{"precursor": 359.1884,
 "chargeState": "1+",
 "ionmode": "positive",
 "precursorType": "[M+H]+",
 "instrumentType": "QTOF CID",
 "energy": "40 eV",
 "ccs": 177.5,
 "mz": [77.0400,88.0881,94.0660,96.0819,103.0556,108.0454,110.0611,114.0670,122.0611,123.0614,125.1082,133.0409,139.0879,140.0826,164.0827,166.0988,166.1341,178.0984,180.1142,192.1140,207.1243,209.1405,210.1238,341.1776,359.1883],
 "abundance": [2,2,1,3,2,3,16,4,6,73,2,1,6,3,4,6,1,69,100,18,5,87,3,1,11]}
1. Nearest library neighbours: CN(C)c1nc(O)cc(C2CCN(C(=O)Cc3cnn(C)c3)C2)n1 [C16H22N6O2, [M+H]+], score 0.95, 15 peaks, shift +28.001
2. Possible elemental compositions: C18H30O5S (-0.8 ppm), C19H23FN4O2 (+1.7 ppm), C14H29F2N2O4P (-6.1 ppm), C17H31N2O2PS (-9.1 ppm); 62 CHNOPSFCl formulas within 10 ppm
3. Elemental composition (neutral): C19H23FN4O2
4. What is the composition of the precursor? C19H24FN4O2+
5. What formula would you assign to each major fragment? 207.1243 C10H15N4O+, 123.0614 C8H8F+
6. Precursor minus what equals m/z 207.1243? C9H9FO
7. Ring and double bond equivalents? 10
8. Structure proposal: Cc1ccc(F)c(CC(=O)N2CCC(c3cc(O)nc(N(C)C)n3)C2)c1
